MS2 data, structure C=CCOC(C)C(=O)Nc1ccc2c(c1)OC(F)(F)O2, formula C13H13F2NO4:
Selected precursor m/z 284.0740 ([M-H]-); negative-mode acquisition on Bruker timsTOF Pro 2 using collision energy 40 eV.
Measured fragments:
78.035; 0.332 (C5H4N-)
104.013; 0.159 (C6H2NO-)
104.050; 0.365
106.030; 1.000 (C6H4NO-)
118.066; 0.128 (C8H8N-)
131.037; 0.283
132.008; 0.175 (C7H2NO2-)
132.045; 0.568 (C8H6NO-)
146.024; 0.208 (C8H4NO2-)
160.040; 0.361 (C9H6NO2-)
172.022; 0.468 (C7H4F2NO2-)
226.032; 0.746 (C10H6F2NO3-)
